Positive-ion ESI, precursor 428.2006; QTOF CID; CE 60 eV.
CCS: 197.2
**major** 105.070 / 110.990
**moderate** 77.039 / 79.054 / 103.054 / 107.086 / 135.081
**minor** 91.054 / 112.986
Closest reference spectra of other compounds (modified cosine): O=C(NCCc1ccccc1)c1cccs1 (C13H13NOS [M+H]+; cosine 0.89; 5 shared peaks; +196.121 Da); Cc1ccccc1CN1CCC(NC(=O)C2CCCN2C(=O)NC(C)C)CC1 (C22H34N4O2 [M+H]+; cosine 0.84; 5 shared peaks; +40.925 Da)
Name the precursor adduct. [M+H]+
What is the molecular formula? C23H29N3O3S
Write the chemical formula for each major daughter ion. 135.081 C9H11O+, 110.990 C5H3OS+, 105.070 C8H9+, 79.054 C6H7+, 77.039 C6H5+
Substructure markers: 91.054 = benzyl/tropylium; 77.039 = phenyl
Elucidated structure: COc1ccc(C)cc1CN1CCN(C(=O)C2CCCN2C(=O)c2cccs2)CC1
What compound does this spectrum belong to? 1-[(2-methoxy-5-methylphenyl)methyl]-4-[1-(thiophene-2-carbonyl)pyrrolidine-2-carbonyl]piperazine
